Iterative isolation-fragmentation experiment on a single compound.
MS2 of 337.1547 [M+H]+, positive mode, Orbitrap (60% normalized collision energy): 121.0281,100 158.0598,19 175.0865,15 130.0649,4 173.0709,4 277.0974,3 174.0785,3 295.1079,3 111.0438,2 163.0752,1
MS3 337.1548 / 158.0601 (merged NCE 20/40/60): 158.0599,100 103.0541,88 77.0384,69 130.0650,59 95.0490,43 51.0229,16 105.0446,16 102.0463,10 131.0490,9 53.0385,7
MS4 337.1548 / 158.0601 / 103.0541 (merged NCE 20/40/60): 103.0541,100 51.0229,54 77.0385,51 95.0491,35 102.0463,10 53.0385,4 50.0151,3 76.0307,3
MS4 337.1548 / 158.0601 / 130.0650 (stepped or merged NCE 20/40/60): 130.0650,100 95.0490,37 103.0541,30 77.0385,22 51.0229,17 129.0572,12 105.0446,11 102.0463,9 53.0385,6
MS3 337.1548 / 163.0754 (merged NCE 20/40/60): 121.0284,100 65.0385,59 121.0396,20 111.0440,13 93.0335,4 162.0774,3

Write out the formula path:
C20H21N2O3+, minus C10H13NO2 gives C10H8NO+, minus C2HNO gives C8H7+
C20H21N2O3+, minus C10H13NO2 gives C10H8NO+, minus CO gives C9H8N+
C20H21N2O3+, minus C10H10N2O gives C10H11O2+
1. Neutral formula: C20H20N2O3
2. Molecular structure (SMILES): CC(C)Oc1ccc(C(=O)NCc2cncc(-c3ccoc3)c2)cc1
